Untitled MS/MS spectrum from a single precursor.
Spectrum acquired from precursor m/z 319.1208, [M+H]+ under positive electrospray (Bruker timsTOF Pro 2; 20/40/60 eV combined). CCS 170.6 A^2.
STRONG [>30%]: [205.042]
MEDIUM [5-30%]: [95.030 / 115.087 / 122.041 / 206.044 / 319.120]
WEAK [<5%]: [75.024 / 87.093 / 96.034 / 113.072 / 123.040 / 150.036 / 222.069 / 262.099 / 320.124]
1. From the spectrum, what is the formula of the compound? C15H15FN4O3
2. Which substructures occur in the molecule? amide; lactam; phenol; benzene ring; pyrazole; aryl fluoride
3. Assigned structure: CN(C(=O)c1nn(-c2ccc(F)cc2)cc1O)C1CCNC1=O
